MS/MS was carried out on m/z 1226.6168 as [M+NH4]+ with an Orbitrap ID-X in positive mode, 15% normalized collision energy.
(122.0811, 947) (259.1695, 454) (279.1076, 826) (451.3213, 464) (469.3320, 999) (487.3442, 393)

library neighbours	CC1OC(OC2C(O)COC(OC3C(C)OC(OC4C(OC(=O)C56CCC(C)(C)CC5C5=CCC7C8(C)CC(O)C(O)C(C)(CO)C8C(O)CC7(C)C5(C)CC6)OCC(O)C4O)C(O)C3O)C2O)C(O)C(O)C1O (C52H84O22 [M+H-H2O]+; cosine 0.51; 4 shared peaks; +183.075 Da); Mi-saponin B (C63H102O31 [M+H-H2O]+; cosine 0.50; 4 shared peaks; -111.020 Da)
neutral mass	1208.5826
formula	C57H92O27
fragments	279.1076 C11H19O8+
rdbe	12
np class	Terpenoids; Triterpenoids; Oleanane triterpenoids
groups	ester, alcohol, glycoside
smiles	OC1C(O)COC(OC(=O)C23CCC(C)(C)CC2C2=CCC4C5(C)CC(O)C(OC6OC(CO)C(O)C(O)C6O)C(C)(CO)C5C(O)CC4(C)C2(C)CC3)C1OC1OC(C)C(OC2OCC(O)C(OC3OCC(O)(CO)C3O)C2O)C(O)C1O
name	Butyroside A
main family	Sapotaceae
